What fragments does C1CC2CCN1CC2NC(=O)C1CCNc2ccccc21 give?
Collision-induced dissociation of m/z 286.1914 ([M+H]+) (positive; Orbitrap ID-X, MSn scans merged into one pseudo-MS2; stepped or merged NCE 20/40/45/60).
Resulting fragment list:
>30%: 110.096 [C7H12N+],117.057 [C8H7N+],132.081 [C9H10N+],286.191 [C17H24N3O+] | 5-30%: 81.070 [C6H9+],82.065 [C5H8N+],89.038 [C7H5+],90.046 [C7H6+],95.049 [C6H7O+],105.070 [C8H9+],115.054 [C9H7+],128.107,130.065 [C9H8N+] | <5%: 55.054 [C4H7+],56.049 [C3H6N+],79.054 [C6H7+],93.057 [C6H7N+],103.054 [C8H7+],127.123 [C7H15N2+],131.073 [C9H9N+]
